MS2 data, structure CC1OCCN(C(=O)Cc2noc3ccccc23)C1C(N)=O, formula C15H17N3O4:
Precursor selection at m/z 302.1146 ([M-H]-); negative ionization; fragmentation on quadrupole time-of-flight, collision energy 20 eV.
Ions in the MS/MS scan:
93.0329 = 11;
118.0316 = 13 = C7H4NO-;
136.0411 = 40 = C7H6NO2-;
183.0818 = 33;
240.0781 = 12 = C13H10N3O2-;
257.0810 = 62;
284.1042 = 12 = C15H14N3O3-;
302.1133 = 100 = C15H16N3O4-
Collision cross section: 179.4
